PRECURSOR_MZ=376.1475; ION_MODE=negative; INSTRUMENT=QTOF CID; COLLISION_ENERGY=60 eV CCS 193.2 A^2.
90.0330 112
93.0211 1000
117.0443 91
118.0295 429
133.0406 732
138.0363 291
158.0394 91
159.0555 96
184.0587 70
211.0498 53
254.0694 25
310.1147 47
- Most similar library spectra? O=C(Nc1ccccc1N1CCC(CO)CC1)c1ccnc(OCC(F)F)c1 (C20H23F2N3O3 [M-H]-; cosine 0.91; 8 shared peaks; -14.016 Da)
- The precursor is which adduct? [M-H]-
- Which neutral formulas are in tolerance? C19H21F2N3O3 (-0.9 ppm), C14H27N5O3S2 (-2.0 ppm), C12H24N7O5P (-7.6 ppm); 95 CHNOPSFCl formulas within 10 ppm
- Write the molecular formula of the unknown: C19H21F2N3O3
- SMILES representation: O=C(Nc1ccccc1N1CCC(O)CC1)c1ccnc(OCC(F)F)c1
